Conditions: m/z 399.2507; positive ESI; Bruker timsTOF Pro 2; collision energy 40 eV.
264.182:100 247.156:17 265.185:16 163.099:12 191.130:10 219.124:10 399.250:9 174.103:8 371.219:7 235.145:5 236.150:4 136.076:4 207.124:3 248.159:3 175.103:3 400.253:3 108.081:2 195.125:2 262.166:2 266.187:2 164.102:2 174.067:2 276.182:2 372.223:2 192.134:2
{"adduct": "[M+H]+", "candidate_formulas": "C18H39O7P (+0.2 ppm), C21H30N6O2 (+1.0 ppm), C19H40Cl2N2O2 (-8.2 ppm), C26H30N4 (-9.1 ppm); 53 CHNOPSFCl formulas within 10 ppm", "formula": "C21H30N6O2", "smiles": "c1onc(C2CCC2)c1CNC1CCN(c2nc(C(=O)N(C)C)nc(C)c2C)C1"}
